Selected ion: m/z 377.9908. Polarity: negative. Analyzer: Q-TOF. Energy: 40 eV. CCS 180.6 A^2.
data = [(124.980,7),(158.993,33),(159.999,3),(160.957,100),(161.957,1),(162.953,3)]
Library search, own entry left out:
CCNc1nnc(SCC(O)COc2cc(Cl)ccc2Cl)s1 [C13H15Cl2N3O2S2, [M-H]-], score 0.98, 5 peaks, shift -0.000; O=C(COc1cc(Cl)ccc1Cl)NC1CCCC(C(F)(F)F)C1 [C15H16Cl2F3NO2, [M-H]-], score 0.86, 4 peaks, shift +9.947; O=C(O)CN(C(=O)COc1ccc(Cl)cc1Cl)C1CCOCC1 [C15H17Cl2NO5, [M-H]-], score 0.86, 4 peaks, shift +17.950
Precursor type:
[M-H]-
Neutral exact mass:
378.9983
Based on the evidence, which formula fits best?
C13H15Cl2N3O2S2
Predicted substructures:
alcohol, thioether, benzene ring, aryl chloride
Structure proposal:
CCNc1nnc(SCC(O)COc2ccc(Cl)cc2Cl)s1
Proper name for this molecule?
1-(2,4-dichlorophenoxy)-3-{[5-(ethylamino)-1,3,4-thiadiazol-2-yl]sulfanyl}propan-2-ol
